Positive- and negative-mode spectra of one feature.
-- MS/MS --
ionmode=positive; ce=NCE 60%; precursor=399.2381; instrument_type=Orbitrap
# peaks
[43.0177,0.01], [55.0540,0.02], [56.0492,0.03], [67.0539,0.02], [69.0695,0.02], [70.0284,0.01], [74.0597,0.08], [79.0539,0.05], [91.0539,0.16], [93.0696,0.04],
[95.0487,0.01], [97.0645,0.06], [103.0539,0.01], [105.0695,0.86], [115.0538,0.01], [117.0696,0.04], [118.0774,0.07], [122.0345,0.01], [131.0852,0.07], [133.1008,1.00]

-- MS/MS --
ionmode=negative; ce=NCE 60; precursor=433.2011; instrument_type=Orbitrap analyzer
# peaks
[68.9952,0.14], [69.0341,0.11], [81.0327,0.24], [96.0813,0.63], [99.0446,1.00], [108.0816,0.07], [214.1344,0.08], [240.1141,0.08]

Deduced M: 398.2308 from 399.2381 as [M+H]+; 398.2317 from 433.2011 as [M+Cl]-.
State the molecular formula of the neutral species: C22H30N4O3. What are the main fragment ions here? from the [M+H]+ precursor, 133.1008 C10H13+; 131.0852 C10H11+; 105.0695 C8H9+; 91.0539 C7H7+; 74.0597 C3H8NO+. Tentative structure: CC(C)c1ccc(Cn2nccc2NC(=O)N2CCOC3(CCCOC3)C2)cc1.
